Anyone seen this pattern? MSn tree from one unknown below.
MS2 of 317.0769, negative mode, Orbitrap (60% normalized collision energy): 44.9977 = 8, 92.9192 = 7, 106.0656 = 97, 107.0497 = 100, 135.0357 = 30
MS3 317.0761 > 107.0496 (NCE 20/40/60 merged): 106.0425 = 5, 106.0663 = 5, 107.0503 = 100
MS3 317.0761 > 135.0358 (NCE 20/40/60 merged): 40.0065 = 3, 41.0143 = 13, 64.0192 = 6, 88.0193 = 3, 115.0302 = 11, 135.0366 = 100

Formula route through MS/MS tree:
C16H14FN2O2S- -(C9H7FN2OS)-> C7H7O-
Question: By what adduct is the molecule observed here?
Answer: [M-H]-
Question: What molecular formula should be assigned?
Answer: C16H15FN2O2S
Question: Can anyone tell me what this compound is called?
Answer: N-[(2-fluorophenyl)carbamothioyl]-2-(2-methylphenoxy)acetamide
Question: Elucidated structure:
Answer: Cc1ccccc1OCC(=O)NC(=S)Nc1ccccc1F
